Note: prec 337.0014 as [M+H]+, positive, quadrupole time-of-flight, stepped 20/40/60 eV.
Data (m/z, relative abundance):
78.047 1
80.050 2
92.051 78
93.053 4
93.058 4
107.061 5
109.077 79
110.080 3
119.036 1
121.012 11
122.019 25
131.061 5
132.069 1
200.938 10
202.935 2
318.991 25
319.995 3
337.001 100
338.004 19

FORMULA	C14H13BrN2OS
SMILES	O=C(CSc1ccc(Br)cc1)NCc1ccccn1
NAME	2-[(4-bromophenyl)sulfanyl]-N-[(pyridin-2-yl)methyl]acetamide
